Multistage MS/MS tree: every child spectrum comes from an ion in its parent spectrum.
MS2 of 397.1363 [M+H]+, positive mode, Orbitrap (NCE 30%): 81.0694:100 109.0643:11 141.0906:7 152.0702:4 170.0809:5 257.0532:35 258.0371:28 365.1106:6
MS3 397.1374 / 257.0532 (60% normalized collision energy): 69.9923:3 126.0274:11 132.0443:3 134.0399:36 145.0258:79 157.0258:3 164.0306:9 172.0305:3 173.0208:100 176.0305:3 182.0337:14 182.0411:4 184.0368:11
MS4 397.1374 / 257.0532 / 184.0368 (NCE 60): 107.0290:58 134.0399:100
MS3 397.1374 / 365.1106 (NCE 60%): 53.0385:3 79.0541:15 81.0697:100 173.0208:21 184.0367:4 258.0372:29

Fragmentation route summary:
C19H20F3N2O4+, minus C8H12O2 gives C11H8F3N2O2+, minus C2H3NO2 gives C9H5F3N+
C19H20F3N2O4+, minus CH4O gives C18H16F3N2O3+
- Best-fit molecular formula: C19H19F3N2O4
- Structural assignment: COC(=O)C1CCC(NC(=O)c2cc(-c3ccccc3C(F)(F)F)on2)CC1
